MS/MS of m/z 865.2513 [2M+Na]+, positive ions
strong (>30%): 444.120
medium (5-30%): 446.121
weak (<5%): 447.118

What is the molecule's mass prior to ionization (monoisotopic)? 421.1308
What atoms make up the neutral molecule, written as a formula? C19H23N3O6S
MS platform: Bruker timsTOF Pro 2
Which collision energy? stepped 20/40/60 eV
CCS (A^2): 272.0
